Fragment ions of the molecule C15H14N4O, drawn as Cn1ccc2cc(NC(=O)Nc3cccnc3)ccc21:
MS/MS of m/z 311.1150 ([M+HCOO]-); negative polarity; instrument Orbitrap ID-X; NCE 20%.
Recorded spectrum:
major, > 30 %: [93.0453]
moderate, 5–30 %: [44.9977	265.1088]
